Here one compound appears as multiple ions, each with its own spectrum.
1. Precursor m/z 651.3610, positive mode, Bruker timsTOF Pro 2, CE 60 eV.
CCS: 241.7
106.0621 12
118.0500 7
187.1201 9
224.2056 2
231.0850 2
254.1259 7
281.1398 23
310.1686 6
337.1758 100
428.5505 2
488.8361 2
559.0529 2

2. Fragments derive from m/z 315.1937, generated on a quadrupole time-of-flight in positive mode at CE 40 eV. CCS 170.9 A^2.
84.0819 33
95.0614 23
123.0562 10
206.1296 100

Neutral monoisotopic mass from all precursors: 314.1859 from 651.3610 as [2M+Na]+; 314.1864 from 315.1937 as [M+H]+.
Question: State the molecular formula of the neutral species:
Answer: C16H22N6O
Question: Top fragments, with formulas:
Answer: from the [2M+Na]+ precursor, 337.1758 C16H22N6NaO+, 118.0500 C5H7N2Na+, 106.0621 C5H9NNa+
Question: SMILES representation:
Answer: Cn1ccc(CC(=O)N2CCCC2Cn2cc(C3CC3)nn2)n1
